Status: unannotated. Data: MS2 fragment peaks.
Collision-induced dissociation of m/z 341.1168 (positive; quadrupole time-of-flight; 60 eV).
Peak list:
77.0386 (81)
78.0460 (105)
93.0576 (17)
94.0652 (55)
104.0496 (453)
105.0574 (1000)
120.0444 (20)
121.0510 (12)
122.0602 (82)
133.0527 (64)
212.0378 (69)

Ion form [M+H]+; neutral M computed as 341.1168 - 1.0073 = 340.1095.
Only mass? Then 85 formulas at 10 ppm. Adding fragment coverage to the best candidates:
C13H14F2N6O3 -0.1 ppm, 100%
C15H20N2O5S +0.7 ppm, 100%
C17H17N4O2P +1.8 ppm, 100%
Coverage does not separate C15H20N2O5S from C13H14F2N6O3; the formula is C15H20N2O5S (+0.7 ppm, RDBE 7).
Peak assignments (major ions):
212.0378 C9H10NO3S+, loss of C6H11NO2
133.0527 C8H7NO+, loss of C7H14NO4S
122.0602 C7H8NO+, loss of C8H13NO4S
105.0574 C7H7N+, loss of C8H14NO5S
104.0496 C7H6N+, loss of C8H15NO5S
94.0652 C6H8N+, loss of C9H13NO5S
78.0460 C6H6+, loss of C9H15N2O5S
77.0386 C6H5+, loss of C9H16N2O5S; phenyl
The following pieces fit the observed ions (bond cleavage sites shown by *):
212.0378 *C(=O)c1ccc(C)c(NS(C)(=O)=O)c1
133.0527 *Nc1cc(C(*)=O)ccc1C
105.0574 *Nc1cc(*)ccc1C
104.0496 *Nc1cc(*)ccc1C
With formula C15H20N2O5S, the structure that explains the spectrum is Cc1ccc(C(=O)N2CCCC(C(=O)O)C2)cc1NS(C)(=O)=O.
Configuration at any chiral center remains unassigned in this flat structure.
